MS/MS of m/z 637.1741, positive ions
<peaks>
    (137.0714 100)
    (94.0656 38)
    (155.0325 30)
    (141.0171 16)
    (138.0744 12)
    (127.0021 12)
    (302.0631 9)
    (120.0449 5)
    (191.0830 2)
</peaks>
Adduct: [2M+H]+
Neutral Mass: 318.0838
Formula: C16H15FN2O2S
Fragments: 155.0325 C8H8FS+; 137.0714 C7H9N2O+; 94.0656 C6H8N+
Smiles: NC(=O)c1cccc(NC(=O)CCSc2ccc(F)cc2)c1
Name: 3-{3-[(4-fluorophenyl)sulfanyl]propanamido}benzamide
Instrument: Bruker timsTOF Pro 2
Collision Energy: 60 eV
Ccs: 241.1
